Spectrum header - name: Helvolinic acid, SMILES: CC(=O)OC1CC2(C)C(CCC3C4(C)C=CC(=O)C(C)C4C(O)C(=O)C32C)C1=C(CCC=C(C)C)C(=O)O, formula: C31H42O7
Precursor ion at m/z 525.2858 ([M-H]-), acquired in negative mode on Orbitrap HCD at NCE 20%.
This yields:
s (above 30% of base peak):
59.0135 [C2H3O2-] / 421.2727 [C28H37O3-] / 465.2648 / 525.2831 [C31H41O7-]
